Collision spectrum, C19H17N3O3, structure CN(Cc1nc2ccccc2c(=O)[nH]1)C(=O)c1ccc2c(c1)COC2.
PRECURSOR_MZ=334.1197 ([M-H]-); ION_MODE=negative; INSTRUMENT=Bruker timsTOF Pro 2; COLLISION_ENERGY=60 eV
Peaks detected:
186.068 4
172.052 27
170.038 4
159.057 89
158.048 12
145.041 100
144.034 10
119.050 6
117.046 4
116.038 9
Collision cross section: 183.1
